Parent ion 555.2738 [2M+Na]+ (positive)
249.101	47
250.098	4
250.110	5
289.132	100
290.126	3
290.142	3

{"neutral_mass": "266.1419", "formula": "C17H18N2O", "fragments": "289.132 C17H18N2NaO+, 250.110 C16H14N2O+, 249.101 C14H14N2NaO+", "smiles": "C#CC(C)N(C)C(=O)c1cc(C)cc2c(C)ccnc12", "name": "N-(but-3-yn-2-yl)-N,4,6-trimethylquinoline-8-carboxamide", "instrument": "Bruker timsTOF Pro 2", "collision_energy": "40 eV", "ccs": "234.0"}
